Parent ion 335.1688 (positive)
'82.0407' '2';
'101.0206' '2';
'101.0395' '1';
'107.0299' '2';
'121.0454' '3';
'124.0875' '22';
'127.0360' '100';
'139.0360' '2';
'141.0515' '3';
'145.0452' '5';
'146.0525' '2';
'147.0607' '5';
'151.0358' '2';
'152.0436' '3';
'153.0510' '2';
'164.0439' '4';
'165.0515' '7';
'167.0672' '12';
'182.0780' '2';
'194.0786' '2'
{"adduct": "[M+H]+", "candidate_formulas": "C9H22ClF3N8 (+2.2 ppm), C17H20F2N4O (+3.0 ppm), C14H26F4O2S (+7.7 ppm), C11H25ClF2N4O3 (+9.6 ppm); 36 CHNOPSFCl formulas within 10 ppm", "formula": "C17H20F2N4O", "fragments": "167.0672 C10H9F2+, 165.0515 C10H7F2+, 145.0452 C10H6F+, 127.0360 C7H5F2+, 124.0875 C6H10N3+", "smiles": "OC1CC(c2cc(F)ccc2F)N(Cc2nnc3n2CCCC3)C1", "instrument": "Bruker timsTOF Pro 2", "collision_energy": "60 eV", "ccs": "170.4"}
